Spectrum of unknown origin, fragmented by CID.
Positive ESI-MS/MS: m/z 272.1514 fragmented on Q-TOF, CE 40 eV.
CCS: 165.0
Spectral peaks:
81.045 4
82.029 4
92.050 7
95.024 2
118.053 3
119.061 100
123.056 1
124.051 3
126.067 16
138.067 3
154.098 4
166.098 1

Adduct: [M+H]+
Formula: C14H17N5O
Smiles: C#CCn1cc(CN(C)c2cc(OCC)ncn2)cn1
